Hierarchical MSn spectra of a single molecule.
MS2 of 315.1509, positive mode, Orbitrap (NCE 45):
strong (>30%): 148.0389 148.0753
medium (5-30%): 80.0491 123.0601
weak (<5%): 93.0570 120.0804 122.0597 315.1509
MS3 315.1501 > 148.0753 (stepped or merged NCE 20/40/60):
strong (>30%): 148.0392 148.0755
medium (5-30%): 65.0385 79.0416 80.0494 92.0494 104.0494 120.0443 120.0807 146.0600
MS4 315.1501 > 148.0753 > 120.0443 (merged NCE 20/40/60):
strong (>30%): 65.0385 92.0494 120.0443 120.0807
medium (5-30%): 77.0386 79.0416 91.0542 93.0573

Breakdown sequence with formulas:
C18H20FN2O2+ -(C9H10FNO)-> C9H10NO+ -(C2H4)-> C7H6NO+
Adduct: [M+H]+
Formula: C18H19FN2O2
Smiles: O=C(NCc1ccc(C)c(F)c1)C1CCOC1c1ccncc1
